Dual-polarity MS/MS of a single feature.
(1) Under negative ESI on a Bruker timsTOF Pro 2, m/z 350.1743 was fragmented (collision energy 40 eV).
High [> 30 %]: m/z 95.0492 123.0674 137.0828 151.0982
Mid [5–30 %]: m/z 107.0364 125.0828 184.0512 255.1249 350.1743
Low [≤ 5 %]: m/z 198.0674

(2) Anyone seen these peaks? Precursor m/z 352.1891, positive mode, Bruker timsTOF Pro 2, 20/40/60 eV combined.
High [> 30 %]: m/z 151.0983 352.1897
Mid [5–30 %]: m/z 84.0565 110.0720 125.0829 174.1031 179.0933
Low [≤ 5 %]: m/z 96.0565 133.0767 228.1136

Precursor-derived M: 351.1816 from 350.1743 as [M-H]-, 351.1818 from 352.1891 as [M+H]+.
{"formula": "C18H21N7O", "fragments": "from the [M+H]+ precursor, 179.0933 C8H11N4O+; 174.1031 C10H12N3+; 151.0983 C7H11N4+; 110.0720 C5H8N3+; 84.0565 C3H6N3+", "name": "3,7-dimethyl-N-(1-methyl-3-phenyl-1H-pyrazol-4-yl)-5H,6H,7H,8H-[1,2,4]triazolo[4,3-a]pyrazine-6-carboxamide", "smiles": "c1cccc(-c2nn(C)cc2NC(=O)C2Cn3c(C)nnc3CN2C)c1"}
